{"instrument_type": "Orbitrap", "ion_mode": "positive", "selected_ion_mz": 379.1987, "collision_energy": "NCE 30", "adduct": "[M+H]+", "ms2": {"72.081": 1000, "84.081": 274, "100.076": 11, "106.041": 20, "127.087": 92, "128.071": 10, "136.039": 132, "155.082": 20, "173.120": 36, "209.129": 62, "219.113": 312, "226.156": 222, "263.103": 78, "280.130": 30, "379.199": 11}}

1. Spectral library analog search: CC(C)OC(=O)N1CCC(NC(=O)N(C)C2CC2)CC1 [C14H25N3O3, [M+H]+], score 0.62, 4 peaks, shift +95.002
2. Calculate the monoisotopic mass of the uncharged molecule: 378.1903
3. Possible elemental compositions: C11H23F5N8O (-0.2 ppm), C18H26N4O5 (+2.9 ppm), C23H29ClF2 (-3.1 ppm), C21H31ClN2S (+4.7 ppm); 29 CHNOPSFCl formulas within 5 ppm
4. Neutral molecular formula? C18H26N4O5
5. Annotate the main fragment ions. 226.156 C11H20N3O2+, 219.113 C12H15N2O2+, 136.039 C7H6NO2+, 84.081 C5H10N+, 72.081 C4H10N+
6. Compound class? Amino acids, peptides, and analogues
7. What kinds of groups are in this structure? amide, primary amine, nitro, carbamate, benzene ring, pyrrolidine
8. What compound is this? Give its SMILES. NC(CCCCNC(=O)OCc1ccc([N+](=O)[O-])cc1)C(=O)N1CCCC1
